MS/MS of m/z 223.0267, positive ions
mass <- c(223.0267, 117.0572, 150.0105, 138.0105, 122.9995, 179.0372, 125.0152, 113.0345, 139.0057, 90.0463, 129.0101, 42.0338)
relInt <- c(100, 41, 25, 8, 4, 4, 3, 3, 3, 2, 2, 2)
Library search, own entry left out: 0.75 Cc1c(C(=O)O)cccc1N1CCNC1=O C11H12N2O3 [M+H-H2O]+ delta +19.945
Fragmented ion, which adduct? [M+H]+
Which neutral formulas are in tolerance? C10H7ClN2O2 (-0.8 ppm), C7H10O6S (-1.7 ppm), C8H3FN4O3 (+2.3 ppm), C8H11FO2S2 (+4.4 ppm); 10 CHNOPSFCl formulas within 5 ppm
Predicted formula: C10H7ClN2O2
Observed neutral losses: CO2 (carbon dioxide) to 179.0372
Indicative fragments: 125.0152 = chlorobenzyl
What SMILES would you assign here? O=C(O)c1cncn1-c1ccccc1Cl
Which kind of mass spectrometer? Orbitrap ID-X
Which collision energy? NCE 20/45/60 merged
